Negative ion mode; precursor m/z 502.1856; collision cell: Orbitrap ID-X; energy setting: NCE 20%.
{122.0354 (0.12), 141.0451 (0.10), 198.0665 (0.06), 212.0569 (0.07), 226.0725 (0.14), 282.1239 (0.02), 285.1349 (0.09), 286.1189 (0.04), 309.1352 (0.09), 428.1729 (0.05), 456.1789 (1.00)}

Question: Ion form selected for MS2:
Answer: [M+HCOO]-
Question: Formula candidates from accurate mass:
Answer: C22H36NO3PS2 (-0.1 ppm), C24H23N7O3 (+2.5 ppm), C16H34Cl2N7O2P (-3.2 ppm), C16H32F5N3O2S2 (+3.9 ppm); 91 CHNOPSFCl formulas within 5 ppm
Question: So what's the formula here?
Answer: C24H23N7O3
Question: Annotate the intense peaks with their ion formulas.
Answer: 456.1789 C24H22N7O3-
Question: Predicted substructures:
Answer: amide; lactam; benzene ring; pyrimidine
Question: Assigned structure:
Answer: N(Cc1ccccc1CN1CCCC1=O)C(=O)Cn1cnc2c(nnn2-c2ccccc2)c1=O
